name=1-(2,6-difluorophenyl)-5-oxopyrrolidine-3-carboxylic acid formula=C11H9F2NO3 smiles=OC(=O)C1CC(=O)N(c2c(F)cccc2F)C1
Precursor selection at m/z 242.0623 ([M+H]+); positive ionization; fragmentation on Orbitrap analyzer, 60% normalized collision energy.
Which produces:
113.0394:14.9;120.0441:3.7;122.0398:4.2 C7H5FN+;128.0303:3.3 C6H4F2N+;140.0303:13.4 C7H4F2N+;
142.0460:100.0 C7H6F2N+
